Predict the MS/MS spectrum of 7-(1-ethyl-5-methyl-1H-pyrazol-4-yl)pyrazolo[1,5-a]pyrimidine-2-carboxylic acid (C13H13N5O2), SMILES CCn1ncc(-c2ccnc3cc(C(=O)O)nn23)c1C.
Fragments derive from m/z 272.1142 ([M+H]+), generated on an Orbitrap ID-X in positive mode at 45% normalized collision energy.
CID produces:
|Ion m/z|Relative|
|:---|:---|
|42.0339|15|
|70.0651|10|
|105.0448|11|
|132.0557|31|
|156.0556|17|
|158.0588|18|
|159.0665|9|
|171.0669|52|
|183.0667|30|
|186.0902|18|
|198.0776|100|
|199.0981|17|
|200.0934|30|
|226.1092|8|
|244.0832|30|
|272.1147|77|
